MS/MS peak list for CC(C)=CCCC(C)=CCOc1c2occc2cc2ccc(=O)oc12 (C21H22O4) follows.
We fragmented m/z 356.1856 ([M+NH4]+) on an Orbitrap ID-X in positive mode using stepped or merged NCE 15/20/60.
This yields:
peaks <- data.frame(mzs = c(67.054, 81.069, 95.085, 137.132, 147.044, 175.039, 203.034, 243.065),
  intensities = c(0.09, 0.33, 0.36, 1.00, 0.18, 0.09, 0.63, 0.10),
  assignment = c("C5H7+", "C6H9+", NA, "C10H17+", NA, "C10H7O3+", "C11H7O4+", "C14H11O4+"))
